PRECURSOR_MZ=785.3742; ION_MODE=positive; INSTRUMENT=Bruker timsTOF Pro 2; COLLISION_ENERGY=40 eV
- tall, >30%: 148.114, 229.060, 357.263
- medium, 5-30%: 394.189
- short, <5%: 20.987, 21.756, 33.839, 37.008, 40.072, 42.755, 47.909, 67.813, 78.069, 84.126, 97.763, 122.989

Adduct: [2M+H]+
Deduce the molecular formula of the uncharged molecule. C22H24N4O3
Can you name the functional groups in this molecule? amide, benzene ring, pyridine, piperidine
Can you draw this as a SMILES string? Cn1cccc1C1CCCCN1C(=O)CNC(=O)c1cnc2ccccc2c1O
